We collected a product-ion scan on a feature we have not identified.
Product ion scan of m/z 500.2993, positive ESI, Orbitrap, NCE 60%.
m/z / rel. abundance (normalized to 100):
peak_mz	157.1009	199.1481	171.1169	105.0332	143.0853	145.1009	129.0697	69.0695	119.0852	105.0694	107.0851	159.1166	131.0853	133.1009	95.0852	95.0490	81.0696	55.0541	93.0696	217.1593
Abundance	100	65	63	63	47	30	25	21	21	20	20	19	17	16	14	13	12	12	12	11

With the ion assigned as [M+NH4]+, the free molecule has mass 500.2993 - 18.0338 = 482.2655.
Entry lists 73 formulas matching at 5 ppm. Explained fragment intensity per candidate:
C30H39FO2S 0.0 ppm, 100%
C22H35FN6O5 +0.4 ppm, 100%
C27H37F3O4 +2.2 ppm, 100%
C33H38OS +2.4 ppm, 100%
C29H38O6 -2.8 ppm, 100%
Parsimony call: C29H38O6 (-2.8 ppm, RDBE 11) beats C27H37F3O4, which covers the fragments equally but needs more heteroatom kinds.
Fragment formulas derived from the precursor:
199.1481 C15H19+, loss of C14H23NO6
171.1169 C13H15+, loss of C16H27NO6
157.1009 C12H13+, loss of C17H29NO6
145.1009 C11H13+, loss of C18H29NO6
143.0853 C11H11+, loss of C18H31NO6
129.0697 C10H9+, loss of C19H33NO6
105.0332 C7H5O+, loss of C22H37NO5; benzoyl
The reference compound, CC(=O)OC1C(OC(=O)c2ccccc2)C2C(C)(C)CC(=O)CC2(C)C23CCC(C)(C2)C(O)CC13, has the formula C29H38O6.
